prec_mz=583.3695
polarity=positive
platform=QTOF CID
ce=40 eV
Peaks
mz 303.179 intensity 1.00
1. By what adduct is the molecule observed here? [2M+Na]+
2. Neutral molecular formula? C14H24N4O2
